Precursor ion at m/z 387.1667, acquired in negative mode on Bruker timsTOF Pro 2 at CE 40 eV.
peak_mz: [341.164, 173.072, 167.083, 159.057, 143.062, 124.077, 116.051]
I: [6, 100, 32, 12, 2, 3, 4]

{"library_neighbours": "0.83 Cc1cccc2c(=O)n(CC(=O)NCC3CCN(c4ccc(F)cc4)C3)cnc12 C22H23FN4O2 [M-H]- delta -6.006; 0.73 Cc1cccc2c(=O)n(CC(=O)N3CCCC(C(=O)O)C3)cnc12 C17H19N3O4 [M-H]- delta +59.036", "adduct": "[M+HCOO]-", "formula": "C18H22N4O3", "fragments": "173.072 C10H9N2O-; 167.083 C8H11N2O2-; 159.057 C9H7N2O-", "smiles": "Cc1cccc2c(=O)n(CC(=O)N3CCCCC3CC(N)=O)cnc12"}
